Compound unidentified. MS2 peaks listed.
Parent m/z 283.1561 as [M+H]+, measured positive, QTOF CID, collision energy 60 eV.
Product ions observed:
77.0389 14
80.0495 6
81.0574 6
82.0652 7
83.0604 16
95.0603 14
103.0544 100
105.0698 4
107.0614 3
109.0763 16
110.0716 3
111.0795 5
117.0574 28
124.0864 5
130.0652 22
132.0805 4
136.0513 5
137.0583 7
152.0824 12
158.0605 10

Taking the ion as [M+H]+, the neutral mass is 283.1561 - 1.0073 = 282.1488 Da.
19 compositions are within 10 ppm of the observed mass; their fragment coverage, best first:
C16H18N4O +2.7 ppm, 100%
C13H19FN4O2 -1.3 ppm, 96%
C13H22N4OS -9.2 ppm, 96%
C14H23N2O2P -3.2 ppm, 91%
C9H15FN10 +8.2 ppm, 90%
On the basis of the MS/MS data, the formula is C16H18N4O (+2.7 ppm; 10 rings and double bonds).
Working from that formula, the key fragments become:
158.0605 C10H8NO+, loss of C6H11N3
152.0824 C7H10N3O+, loss of C9H9N
130.0652 C9H8N+, loss of C7H11N3O
117.0574 C8H7N+, loss of C8H12N3O
109.0763 C6H9N2+, loss of C10H10N2O
95.0603 C5H7N2+, loss of C11H12N2O
77.0389 C6H5+, loss of C10H14N4O; phenyl
Final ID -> Cc1ccc2[nH]c(C(=O)Nc3c(C)nn(C)c3C)cc2c1 | C16H18N4O
